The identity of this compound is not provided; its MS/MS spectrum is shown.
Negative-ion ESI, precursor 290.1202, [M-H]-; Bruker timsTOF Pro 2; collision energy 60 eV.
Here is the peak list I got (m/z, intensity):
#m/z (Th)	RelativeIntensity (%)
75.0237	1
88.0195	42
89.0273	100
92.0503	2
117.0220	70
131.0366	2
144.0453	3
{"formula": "C16H18FNO3", "name": "4-{[3-(cyclopent-2-en-1-yl)propyl]carbamoyl}-3-fluorobenzoic acid", "smiles": "O=C(O)c1ccc(C(=O)NCCCC2C=CCC2)c(F)c1"}
